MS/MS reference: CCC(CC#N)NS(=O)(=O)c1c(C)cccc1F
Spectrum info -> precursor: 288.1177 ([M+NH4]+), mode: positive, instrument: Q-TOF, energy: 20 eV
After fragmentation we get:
strong (>30%): 173.0068 [C7H6FO2S+] 230.0646 [C10H13FNO2S+] 271.0913 [C12H16FN2O2S+]
medium (5-30%): 109.0453 [C7H6F+] 137.0519 137.0558 180.0751 190.0332 [C7H9FNO2S+] 288.1165
weak (<5%): 216.0450
